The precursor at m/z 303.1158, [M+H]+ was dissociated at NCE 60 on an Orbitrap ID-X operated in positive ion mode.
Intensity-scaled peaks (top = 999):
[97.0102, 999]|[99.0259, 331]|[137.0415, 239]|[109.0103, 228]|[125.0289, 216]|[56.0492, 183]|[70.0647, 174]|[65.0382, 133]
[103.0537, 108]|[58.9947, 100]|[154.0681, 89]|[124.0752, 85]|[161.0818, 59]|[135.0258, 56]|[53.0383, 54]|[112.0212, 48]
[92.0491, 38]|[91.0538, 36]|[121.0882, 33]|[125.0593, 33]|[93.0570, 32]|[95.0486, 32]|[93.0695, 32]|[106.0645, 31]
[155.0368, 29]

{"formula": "C16H18N2O2S", "rdbe": "9", "smiles": "COc1cccc(NC(=O)NCC2(c3cccs3)CC2)c1"}
